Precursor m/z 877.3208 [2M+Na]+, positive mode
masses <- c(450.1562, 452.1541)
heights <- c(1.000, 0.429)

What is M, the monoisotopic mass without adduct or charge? 427.1663. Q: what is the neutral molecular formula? C23H26ClN3O3. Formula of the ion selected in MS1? C46H52Cl2N6NaO6+. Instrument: Bruker timsTOF Pro 2. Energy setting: 40 eV. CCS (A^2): 278.8.
